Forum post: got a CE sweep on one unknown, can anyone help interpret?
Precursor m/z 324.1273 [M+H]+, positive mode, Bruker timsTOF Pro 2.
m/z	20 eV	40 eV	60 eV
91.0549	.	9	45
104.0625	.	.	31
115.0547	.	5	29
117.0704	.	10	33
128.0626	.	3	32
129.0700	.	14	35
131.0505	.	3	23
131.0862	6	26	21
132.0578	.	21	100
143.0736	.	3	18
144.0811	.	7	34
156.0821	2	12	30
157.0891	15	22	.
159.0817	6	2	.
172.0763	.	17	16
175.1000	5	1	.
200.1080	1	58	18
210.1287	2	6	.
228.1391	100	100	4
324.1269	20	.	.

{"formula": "C16H21NO4S", "smiles": "O(C)CC1(S(=O)(=O)N2CCC3(C2)OCc2ccccc23)CC1", "name": "1'-{[1-(methoxymethyl)cyclopropyl]sulfonyl}-3H-spiro[2-benzofuran-1,3'-pyrrolidine]"}
